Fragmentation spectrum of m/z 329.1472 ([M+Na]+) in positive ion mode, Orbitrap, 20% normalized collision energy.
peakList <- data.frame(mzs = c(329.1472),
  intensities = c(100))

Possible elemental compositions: C16H22N2O4 (+0.1 ppm), C13H23FN2O5 (-3.7 ppm), C17H18N6 (-4.3 ppm); 11 CHNOPSFCl formulas within 5 ppm. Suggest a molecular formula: C16H22N2O4.
